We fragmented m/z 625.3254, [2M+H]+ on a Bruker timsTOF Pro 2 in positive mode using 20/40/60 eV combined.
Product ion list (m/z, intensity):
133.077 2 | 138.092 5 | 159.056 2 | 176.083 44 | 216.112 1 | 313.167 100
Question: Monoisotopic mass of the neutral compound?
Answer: 312.1586
Question: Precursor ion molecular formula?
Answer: C34H41N8O4+
Question: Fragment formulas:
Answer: 313.167 C17H21N4O2+; 176.083 C9H10N3O+; 138.092 C8H12NO+
Question: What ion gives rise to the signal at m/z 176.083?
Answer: C9H10N3O+
Question: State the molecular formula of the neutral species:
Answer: C17H20N4O2
Question: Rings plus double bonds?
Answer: 10
Question: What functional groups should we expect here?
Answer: amide, benzene ring, imidazole
Question: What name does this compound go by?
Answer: N-[2-(3,5-dimethyl-1,2-oxazol-4-yl)propan-2-yl]-1-methyl-1H-1,3-benzodiazole-5-carboxamide
Question: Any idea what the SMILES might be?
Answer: C(=O)(NC(C)(C)c1c(C)noc1C)c1ccc2c(c1)ncn2C
